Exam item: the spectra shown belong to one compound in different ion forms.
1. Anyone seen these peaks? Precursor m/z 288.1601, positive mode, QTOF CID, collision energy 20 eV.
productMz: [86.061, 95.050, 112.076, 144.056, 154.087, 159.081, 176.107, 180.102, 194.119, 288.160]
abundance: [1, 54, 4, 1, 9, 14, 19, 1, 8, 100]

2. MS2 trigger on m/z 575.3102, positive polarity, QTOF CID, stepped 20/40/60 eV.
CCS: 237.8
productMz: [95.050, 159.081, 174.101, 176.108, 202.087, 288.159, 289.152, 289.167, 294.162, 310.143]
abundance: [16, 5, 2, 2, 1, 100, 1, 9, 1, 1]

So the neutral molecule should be 287.1528 from 288.1601 as [M+H]+; 287.1515 from 575.3102 as [2M+H]+.
Based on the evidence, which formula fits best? C17H21NO3
Which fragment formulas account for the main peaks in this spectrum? from the [2M+H]+ precursor, 288.159 C17H22NO3+, 159.081 C11H11O+, 95.050 C6H7O+
Structural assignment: COc1cccc(C2CC(O)CN2C(=O)C=C2CCC2)c1
